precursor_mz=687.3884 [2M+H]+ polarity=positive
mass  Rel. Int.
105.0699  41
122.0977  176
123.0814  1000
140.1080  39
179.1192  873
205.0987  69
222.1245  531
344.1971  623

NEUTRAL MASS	343.1896
FORMULA	C19H25N3O3
FRAGMENTS	344.1971 C19H26N3O3+; 222.1245 C11H16N3O2+; 179.1192 C10H15N2O+; 123.0814 C8H11O+; 122.0977 C8H12N+
RDBE	9
SMILES	Cc1cc(C(C)NC(=O)NCC(=O)NCCc2ccccc2)c(C)o1
INSTRUMENT	Bruker timsTOF Pro 2
COLLISION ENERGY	20/40/60 eV combined
CCS	258.4
